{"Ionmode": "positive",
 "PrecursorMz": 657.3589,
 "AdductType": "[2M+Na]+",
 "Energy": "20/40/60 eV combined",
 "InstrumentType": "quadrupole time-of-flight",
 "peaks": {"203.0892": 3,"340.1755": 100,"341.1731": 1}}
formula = C16H23N5O2
